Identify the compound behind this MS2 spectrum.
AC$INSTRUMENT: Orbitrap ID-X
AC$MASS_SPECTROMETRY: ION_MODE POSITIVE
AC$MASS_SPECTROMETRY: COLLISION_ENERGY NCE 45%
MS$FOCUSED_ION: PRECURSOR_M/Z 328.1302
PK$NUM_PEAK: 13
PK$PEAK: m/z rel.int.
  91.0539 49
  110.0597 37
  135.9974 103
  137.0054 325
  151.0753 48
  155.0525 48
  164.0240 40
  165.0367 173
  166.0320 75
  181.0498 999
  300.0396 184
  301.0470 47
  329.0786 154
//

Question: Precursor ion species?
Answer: [M+Na]+
Question: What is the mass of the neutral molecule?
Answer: 305.1416
Question: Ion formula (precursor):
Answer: C20H19NNaO2+
Question: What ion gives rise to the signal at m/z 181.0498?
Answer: C10H8NNaO+
Question: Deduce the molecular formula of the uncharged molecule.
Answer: C20H19NO2
Question: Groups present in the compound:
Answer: ketone; benzene ring; pyridine
Question: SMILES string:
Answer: Cc1ccc2cccc(OCC(=O)c3ccc(C)c(C)c3)c2n1
